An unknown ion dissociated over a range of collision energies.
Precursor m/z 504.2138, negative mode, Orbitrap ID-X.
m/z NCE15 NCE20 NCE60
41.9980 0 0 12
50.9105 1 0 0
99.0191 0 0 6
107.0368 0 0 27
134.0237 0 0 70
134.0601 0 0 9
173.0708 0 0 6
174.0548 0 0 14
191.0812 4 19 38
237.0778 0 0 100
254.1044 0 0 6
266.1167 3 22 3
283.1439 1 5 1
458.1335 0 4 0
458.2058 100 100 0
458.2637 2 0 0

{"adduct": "[M+HCOO]-", "formula": "C27H29N3O4", "smiles": "c1ccccc1CC(NC(=O)CNC(=O)c1ccc(C)cc1)C(=O)Nc1ccc(OCC)cc1"}
